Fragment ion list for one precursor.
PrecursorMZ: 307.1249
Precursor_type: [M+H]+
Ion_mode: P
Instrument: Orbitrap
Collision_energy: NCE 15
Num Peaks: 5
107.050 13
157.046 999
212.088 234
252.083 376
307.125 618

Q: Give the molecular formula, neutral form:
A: C16H16F2N2O2
Q: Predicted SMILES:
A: c1(CN2CC(Oc3ccncc3)C2)ccc(OC(F)F)cc1
